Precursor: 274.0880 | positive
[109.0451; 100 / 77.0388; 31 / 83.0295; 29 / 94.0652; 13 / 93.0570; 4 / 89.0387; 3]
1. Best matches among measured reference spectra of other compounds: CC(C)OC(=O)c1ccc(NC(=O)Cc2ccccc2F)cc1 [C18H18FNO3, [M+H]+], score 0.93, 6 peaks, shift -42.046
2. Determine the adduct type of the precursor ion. [M+H]+
3. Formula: C15H12FNO3
4. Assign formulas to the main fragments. 109.0451 C7H6F+; 94.0652 C6H8N+; 77.0388 C6H5+
5. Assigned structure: c1(CC(=O)Nc2ccc(C(=O)O)cc2)ccccc1F
6. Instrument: Bruker timsTOF Pro 2
7. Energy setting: 60 eV
8. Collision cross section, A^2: 163.6
